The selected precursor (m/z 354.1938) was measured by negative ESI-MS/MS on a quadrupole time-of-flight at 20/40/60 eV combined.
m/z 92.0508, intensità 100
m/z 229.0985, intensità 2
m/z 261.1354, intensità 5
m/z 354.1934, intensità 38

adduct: [M-H]-
formula: C19H25N5O2
precursor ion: C19H24N5O2-
smiles: CN(Cc1cnn(C)c1)C(=O)C1CCCN(C(=O)Nc2ccccc2)C1
name: N3-methyl-N3-[(1-methyl-1H-pyrazol-4-yl)methyl]-N1-phenylpiperidine-1,3-dicarboxamide
